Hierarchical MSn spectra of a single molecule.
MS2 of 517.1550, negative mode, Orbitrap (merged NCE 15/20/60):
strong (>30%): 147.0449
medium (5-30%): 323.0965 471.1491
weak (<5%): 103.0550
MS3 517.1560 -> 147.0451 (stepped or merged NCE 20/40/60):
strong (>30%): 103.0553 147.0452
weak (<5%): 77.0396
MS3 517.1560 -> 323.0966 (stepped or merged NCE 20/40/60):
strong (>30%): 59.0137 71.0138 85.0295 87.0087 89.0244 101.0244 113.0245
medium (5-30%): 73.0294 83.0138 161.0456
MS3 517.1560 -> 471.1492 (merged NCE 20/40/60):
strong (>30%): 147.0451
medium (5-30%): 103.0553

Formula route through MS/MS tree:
C22H29O14- -(C13H22O12)-> C9H7O2-
C22H29O14- -(C10H10O4)-> C12H19O10-
C22H29O14- -(CH2O2)-> C21H27O12-
Precursor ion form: [M+HCOO]-. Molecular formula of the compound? C21H28O12. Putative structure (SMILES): O=C(C=Cc1ccccc1)OC1C(CO)OC(CO)(OC2OC(CO)C(O)C(O)C2O)C1O.
